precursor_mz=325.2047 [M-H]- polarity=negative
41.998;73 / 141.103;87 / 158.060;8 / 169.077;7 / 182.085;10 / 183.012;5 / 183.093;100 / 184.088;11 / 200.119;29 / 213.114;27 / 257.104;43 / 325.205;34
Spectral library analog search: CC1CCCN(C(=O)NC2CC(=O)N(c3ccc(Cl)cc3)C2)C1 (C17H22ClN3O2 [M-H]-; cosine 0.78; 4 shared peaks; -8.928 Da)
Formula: C19H26N4O
MS2 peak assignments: 213.114 C12H13N4-; 200.119 C12H14N3-; 184.088 C11H10N3-; 183.093 C12H11N2-; 182.085 C12H10N2-; 169.077 C11H9N2-; 141.103 C7H13N2O-; 41.998 CNO-
Fingerprint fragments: 41.998 = cyanate
Which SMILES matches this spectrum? CCC(NC(=O)CCC1CCNC1)c1ncc(-c2ccccc2)[nH]1
Instrument: Orbitrap ID-X, MSn scans merged into one pseudo-MS2
Collision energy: stepped or merged NCE 20/30/40/60
